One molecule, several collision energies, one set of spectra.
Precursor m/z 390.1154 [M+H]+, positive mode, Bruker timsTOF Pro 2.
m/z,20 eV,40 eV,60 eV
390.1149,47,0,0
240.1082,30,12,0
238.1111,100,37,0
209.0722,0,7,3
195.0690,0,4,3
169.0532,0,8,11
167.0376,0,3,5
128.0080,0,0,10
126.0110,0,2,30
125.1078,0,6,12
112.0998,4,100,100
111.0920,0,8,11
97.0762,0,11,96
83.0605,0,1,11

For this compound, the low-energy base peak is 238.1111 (C12H17ClN3+) and the high-energy base peak is 112.0998 (C6H12N2+).
Question: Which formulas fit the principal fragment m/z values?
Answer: 238.1111 C12H17ClN3+; 169.0532 C8H10ClN2+; 126.0110 C6H5ClN+; 125.1078 C7H13N2+; 112.0998 C6H12N2+; 111.0920 C6H11N2+; 97.0762 C5H9N2+; 83.0605 C4H7N2+
Question: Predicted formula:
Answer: C18H20ClN5OS
Question: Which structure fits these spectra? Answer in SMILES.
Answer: CC(c1nc(-c2cccs2)no1)N1CCN(Cc2ncccc2Cl)CC1
